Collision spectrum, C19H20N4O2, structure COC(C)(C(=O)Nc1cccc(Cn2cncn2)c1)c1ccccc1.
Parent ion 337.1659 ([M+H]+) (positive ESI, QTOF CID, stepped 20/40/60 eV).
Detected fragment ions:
m/z 135.0811 intensidad 7 "C9H11O+" / m/z 165.0705 intensidad 8 / m/z 178.0778 intensidad 9 / m/z 192.0826 intensidad 7 "C14H10N+" / m/z 193.0897 intensidad 30 "C14H11N+" / m/z 194.0960 intensidad 17 "C14H12N+" / m/z 208.1128 intensidad 17 "C15H14N+" / m/z 218.0970 intensidad 12 "C16H12N+" / m/z 220.0765 intensidad 19 "C15H10NO+" / m/z 221.0840 intensidad 33 / m/z 236.1080 intensidad 100 "C16H14NO+" / m/z 305.1403 intensidad 14 "C18H17N4O+"
Collision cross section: 185.7
